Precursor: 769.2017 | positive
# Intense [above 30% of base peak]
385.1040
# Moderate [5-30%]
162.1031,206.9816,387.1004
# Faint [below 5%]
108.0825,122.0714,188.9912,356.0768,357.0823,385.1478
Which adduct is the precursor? [2M+H]+
What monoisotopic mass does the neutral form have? 384.0965
Best-fit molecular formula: C17H16ClF3N4O
For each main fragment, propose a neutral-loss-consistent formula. 206.9816 C8H3ClF3O+, 162.1031 C9H12N3+, 122.0714 C6H8N3+
Enter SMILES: O=C(NCc1nnc(C2CC2)n1C1CC1)c1ccc(Cl)c(C(F)(F)F)c1
MS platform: Bruker timsTOF Pro 2
CE: 60 eV
CCS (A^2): 252.5
